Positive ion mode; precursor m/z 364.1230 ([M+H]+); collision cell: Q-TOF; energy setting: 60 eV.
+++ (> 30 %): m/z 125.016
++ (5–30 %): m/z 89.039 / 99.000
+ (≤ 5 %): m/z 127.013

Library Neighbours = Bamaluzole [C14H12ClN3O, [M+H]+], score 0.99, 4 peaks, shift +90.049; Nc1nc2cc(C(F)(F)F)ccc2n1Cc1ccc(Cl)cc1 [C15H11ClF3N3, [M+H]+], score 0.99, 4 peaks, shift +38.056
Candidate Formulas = C13H16F3N5O4 (+0.8 ppm), C18H19ClFN3O2 (+2.0 ppm), C11H27ClN3O4PS (+2.4 ppm), C9H20F3N7OS2 (+9.5 ppm), C10H20ClF2N5O5 (+10.0 ppm); 95 CHNOPSFCl formulas within 10 ppm
Formula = C18H19ClFN3O2
Precursor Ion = C18H20ClFN3O2+
Fragments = 125.016 C7H6Cl+; 89.039 C7H5+
Diagnostic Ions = 125.016 = chlorobenzyl
Rdbe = 10
Smiles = CCN(CC(=O)Nc1ccc(F)c(C(N)=O)c1)Cc1ccc(Cl)cc1
